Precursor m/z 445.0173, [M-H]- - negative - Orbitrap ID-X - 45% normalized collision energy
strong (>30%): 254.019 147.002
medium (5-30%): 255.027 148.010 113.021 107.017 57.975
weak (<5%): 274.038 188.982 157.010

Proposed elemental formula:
C17H16F2N2O4S3
Give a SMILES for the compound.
O=S(=O)(CCC)c1nc2ccc(NS(=O)(=O)Cc3cc(F)cc(F)c3)cc2s1
Title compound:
1-(3,5-DIFLUOROPHENYL)-N-[2-(PROPANE-1-SULFONYL)-1,3-BENZOTHIAZOL-6-YL]METHANESULFONAMIDE
